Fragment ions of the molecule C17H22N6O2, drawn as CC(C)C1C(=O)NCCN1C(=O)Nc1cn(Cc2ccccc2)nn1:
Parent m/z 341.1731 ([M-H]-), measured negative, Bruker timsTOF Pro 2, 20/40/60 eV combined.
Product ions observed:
82.0175 63
112.0764 9 C6H10NO-
116.0497 8
139.0872 40 C7H11N2O-
141.1027 31 C7H13N2O-
143.0610 10 C9H7N2-
145.0757 5
167.0820 4 C8H11N2O2-
173.0717 76
269.1155 4 C13H13N6O-
313.1673 100 C17H21N4O2-
341.1732 33 C17H21N6O2-
CCS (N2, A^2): 192.7
